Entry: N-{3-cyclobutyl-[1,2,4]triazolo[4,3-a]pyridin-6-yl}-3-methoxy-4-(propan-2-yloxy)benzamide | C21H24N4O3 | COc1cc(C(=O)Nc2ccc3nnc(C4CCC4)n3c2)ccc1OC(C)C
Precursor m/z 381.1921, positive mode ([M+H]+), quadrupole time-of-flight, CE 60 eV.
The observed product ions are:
77.0384 48 C6H5+
108.0208 91
108.0558 43
123.0445 318 C7H7O2+
134.0352 38
134.0715 95
136.0158 45
137.0232 38
149.0237 121 C8H5O3+
151.0395 999 C8H7O3+
160.0748 283 C10H10NO+
162.0658 40
187.0621 103 C9H7N4O+
296.0902 125 C15H12N4O3+
309.0980 163 C16H13N4O3+
311.1126 74 C16H15N4O3+
